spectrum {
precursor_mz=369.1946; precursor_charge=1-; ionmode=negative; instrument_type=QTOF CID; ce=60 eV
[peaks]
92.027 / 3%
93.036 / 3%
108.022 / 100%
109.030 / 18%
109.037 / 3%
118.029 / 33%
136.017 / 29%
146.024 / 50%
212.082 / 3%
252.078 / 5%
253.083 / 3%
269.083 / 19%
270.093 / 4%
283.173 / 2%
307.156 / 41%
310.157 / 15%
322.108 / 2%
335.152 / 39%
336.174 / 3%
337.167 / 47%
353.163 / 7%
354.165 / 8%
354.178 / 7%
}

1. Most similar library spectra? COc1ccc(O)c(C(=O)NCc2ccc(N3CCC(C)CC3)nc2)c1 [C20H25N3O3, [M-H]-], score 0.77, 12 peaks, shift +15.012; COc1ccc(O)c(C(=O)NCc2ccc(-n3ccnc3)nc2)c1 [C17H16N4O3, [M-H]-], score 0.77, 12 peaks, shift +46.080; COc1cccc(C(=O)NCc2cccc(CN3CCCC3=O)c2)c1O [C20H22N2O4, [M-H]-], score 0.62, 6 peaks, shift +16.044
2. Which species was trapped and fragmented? [M-H]-
3. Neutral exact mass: 370.2005
4. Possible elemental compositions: C20H26F4N2 (-3.6 ppm), C20H26N4O3 (+3.7 ppm), C15H26F4N4O2 (+7.3 ppm), C13H31FN6OS2 (+9.2 ppm); 53 CHNOPSFCl formulas within 10 ppm
5. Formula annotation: C20H26N4O3
6. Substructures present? amide, phenol, methoxy, tertiary amine, benzene ring, pyridine, piperazine
7. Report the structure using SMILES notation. c1(O)ccc(OC)cc1C(=O)NCc1ccnc(N2CCN(CC)CC2)c1
